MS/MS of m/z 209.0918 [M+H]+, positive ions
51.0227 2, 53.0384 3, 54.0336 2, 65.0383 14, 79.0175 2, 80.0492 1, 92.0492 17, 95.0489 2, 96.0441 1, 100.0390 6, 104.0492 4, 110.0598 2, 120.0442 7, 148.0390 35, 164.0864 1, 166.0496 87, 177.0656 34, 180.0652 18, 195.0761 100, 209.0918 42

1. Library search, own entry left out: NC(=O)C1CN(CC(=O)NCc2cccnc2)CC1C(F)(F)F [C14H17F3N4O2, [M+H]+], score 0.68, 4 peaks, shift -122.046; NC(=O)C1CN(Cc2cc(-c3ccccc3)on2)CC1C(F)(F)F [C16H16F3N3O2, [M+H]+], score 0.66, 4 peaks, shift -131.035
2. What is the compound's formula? C10H12N2O3
3. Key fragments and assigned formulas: 195.0761 C9H11N2O3+, 166.0496 C8H8NO3+, 148.0390 C8H6NO2+
4. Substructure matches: ester, methoxy, secondary amine, pyridine
5. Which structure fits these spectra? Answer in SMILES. COC(=O)c1c[nH]c2c(c1=O)CNCC2
6. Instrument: Orbitrap ID-X
7. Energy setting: NCE 20/30/60 merged
